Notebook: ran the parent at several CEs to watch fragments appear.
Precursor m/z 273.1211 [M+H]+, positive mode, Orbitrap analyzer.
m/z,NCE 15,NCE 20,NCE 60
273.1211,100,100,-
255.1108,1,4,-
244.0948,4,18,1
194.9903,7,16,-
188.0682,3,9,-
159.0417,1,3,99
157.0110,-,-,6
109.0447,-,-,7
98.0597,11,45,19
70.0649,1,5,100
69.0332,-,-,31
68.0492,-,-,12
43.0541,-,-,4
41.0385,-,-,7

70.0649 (C4H8N+) becomes the base peak at high energy, while 273.1211 (C13H16F3N2O+) holds that role at low energy.
fragments	244.0948 C12H13F3NO+, 159.0417 C8H6F3+, 98.0597 C5H8NO+, 70.0649 C4H8N+, 69.0332 C4H5O+, 68.0492 C4H6N+
formula	C13H15F3N2O
smiles	O=C(NCc1cccc(C(F)(F)F)c1)C1CCNC1
